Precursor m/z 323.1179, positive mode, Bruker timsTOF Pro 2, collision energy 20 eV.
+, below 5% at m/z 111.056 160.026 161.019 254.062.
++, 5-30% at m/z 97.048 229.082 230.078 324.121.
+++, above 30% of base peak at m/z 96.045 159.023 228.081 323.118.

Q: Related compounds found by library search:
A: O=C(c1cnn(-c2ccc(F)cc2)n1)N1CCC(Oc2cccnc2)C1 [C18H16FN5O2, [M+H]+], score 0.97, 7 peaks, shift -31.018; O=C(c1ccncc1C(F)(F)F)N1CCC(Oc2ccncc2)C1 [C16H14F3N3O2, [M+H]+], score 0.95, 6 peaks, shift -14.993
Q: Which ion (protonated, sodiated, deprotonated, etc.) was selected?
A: [M+H]+
Q: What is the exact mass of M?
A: 322.1100
Q: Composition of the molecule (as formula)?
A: C14H18N4O3S
Q: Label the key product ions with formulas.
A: 228.081 C9H14N3O2S+; 96.045 C5H6NO+
Q: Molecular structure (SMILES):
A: Cc1cnn(C)c1S(=O)(=O)N1CCC(Oc2ccncc2)C1
